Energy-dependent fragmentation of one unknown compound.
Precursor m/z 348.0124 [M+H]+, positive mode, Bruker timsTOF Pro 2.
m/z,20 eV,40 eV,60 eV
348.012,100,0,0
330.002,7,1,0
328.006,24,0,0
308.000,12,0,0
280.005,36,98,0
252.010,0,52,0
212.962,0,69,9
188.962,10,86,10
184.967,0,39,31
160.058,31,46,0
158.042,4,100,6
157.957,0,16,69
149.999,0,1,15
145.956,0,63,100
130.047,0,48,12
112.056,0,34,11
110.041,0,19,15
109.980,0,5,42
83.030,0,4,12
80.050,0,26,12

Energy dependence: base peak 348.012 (C13H10Cl2F2N3O2+) at low CE -> 145.956 (C5H2Cl2N+) at high CE.
Q: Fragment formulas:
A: 328.006 C13H9Cl2FN3O2+; 308.000 C13H8Cl2N3O2+; 160.058 C7H8F2NO+; 158.042 C7H6F2NO+; 149.999 C7HFNO2+; 145.956 C5H2Cl2N+; 130.047 C6H6F2N+; 112.056 C6H7FN+
Q: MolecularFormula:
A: C13H9Cl2F2N3O2
Q: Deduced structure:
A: O=C(Nc1ncc(Cl)cc1Cl)c1oc(C2CC2)nc1C(F)F
